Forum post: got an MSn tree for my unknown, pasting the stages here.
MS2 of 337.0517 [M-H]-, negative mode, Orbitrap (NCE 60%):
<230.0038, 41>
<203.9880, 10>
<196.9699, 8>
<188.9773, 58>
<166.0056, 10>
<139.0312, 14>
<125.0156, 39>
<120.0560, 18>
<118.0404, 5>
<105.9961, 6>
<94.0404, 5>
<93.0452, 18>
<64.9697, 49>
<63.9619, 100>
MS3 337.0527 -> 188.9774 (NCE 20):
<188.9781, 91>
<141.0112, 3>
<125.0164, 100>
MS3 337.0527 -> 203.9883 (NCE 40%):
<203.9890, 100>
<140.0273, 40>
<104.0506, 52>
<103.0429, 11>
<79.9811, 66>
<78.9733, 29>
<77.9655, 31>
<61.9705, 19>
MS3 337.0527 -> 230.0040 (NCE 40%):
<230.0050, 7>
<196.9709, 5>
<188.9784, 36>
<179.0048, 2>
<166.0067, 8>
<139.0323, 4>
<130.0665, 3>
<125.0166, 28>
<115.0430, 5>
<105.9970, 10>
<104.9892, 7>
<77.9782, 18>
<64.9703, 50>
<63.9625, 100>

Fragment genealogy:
C14H14ClN4O2S- -(C7H8N4)-> C7H6ClO2S-
C14H14ClN4O2S- -(C7H7N3)-> C7H7ClNO2S-
C14H14ClN4O2S- -(C5H5N3)-> C9H9ClNO2S-
Which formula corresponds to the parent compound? C14H15ClN4O2S. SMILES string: Cc1ccc(S(=O)(=O)NC2CN(c3cnccn3)C2)cc1Cl.
